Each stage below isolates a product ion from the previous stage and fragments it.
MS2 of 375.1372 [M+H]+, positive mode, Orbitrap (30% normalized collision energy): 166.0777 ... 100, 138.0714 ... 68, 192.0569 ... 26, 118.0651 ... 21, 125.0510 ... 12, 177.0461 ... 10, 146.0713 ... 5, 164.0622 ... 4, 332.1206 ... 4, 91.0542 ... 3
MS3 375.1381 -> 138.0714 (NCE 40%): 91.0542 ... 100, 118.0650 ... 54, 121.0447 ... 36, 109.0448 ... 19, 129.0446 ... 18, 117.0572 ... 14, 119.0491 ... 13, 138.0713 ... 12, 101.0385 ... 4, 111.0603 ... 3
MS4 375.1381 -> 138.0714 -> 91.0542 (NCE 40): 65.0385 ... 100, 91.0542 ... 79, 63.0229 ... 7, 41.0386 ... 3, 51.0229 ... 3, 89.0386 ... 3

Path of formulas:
C17H17F2N6O2+ -(C9H8FN5O2)-> C8H9FN+ -(CH2FN)-> C7H7+
- Which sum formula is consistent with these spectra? C17H16F2N6O2
- Compound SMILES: Cc1nnnn1-c1cc(NC(=O)NCC(O)c2ccc(F)cc2)ccc1F
